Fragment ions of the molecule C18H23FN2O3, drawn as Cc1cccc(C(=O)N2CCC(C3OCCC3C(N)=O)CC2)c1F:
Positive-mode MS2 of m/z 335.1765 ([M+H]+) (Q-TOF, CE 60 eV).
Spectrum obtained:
83.030 218
89.039 21 C7H5+
109.045 885 C7H6F+
137.040 999 C8H6FO+
CCS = 178.0
